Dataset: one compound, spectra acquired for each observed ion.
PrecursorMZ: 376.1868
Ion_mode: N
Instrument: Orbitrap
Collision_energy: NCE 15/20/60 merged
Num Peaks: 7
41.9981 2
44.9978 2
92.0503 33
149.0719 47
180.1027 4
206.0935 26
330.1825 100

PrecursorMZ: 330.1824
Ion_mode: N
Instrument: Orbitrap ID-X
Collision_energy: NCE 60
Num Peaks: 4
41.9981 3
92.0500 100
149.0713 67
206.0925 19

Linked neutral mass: 331.1886 from 376.1868 as [M+HCOO]-; 331.1897 from 330.1824 as [M-H]-
- Suggest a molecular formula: C18H25N3O3
- Assign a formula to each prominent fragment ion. from the [M+HCOO]- precursor, 330.1825 C18H24N3O3-; 206.0935 C10H12N3O2-; 180.1027 C10H14NO2-; 149.0719 C8H9N2O-; 92.0503 C6H6N-
- Candidate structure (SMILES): CNC(=O)c1ccc(NC(=O)CNC(=O)CCC2CCCC2)cc1
